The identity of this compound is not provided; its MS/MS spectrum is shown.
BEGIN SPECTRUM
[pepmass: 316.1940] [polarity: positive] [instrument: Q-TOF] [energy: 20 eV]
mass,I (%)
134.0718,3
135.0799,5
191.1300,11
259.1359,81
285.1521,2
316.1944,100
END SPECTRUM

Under [M+H]+, neutral M equals 316.1940 - 1.0073 = 315.1867 Da.
Entry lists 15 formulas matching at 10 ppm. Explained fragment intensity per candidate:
C14H23F2N5O -1.1 ppm, 18%
C17H22FN5 +2.5 ppm, 100%
C13H27F2NO5 +3.2 ppm, 82%
C9H26FN7O2S +4.6 ppm, 93%
The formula C17H22FN5 best accounts for the observed fragments, at +2.5 ppm and RDBE 9.
How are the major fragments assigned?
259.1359 C14H16FN4+, loss of C3H7N
191.1300 C10H15N4+, loss of C7H8FN
135.0799 C7H9N3+, loss of C10H14FN2
Substructure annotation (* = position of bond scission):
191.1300 *Cc1cnc(N2CCN(C)CC2)nc1
So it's Cc1ccc(F)c(NCc2cnc(N3CCN(C)CC3)nc2)c1, which fits C17H22FN5.
